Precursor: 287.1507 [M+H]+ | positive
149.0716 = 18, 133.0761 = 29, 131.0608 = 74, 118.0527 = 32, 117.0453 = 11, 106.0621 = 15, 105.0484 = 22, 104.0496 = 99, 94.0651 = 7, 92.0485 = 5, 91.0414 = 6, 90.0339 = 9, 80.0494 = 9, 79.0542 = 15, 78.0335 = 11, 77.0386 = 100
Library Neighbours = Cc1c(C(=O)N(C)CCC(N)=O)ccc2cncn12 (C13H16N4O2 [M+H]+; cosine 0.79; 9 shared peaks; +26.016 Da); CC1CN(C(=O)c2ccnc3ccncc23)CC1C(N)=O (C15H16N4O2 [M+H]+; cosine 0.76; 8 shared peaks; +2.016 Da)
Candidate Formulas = C15H18N4O2 (+1.6 ppm), C12H22ClF3N2 (+3.7 ppm), C14H23ClN2O2 (-4.8 ppm); 23 CHNOPSFCl formulas within 10 ppm
Formula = C15H18N4O2
Fragments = 149.0716 C8H9N2O+, 133.0761 C8H9N2+, 131.0608 C8H7N2+, 118.0527 C7H6N2+, 104.0496 C7H6N+
Smiles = Cc1cc(C)n(Cc2noc(C(C)(C)C)n2)c(=O)c1C#N
Instrument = Bruker timsTOF Pro 2
Collision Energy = 60 eV
Ccs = 168.3
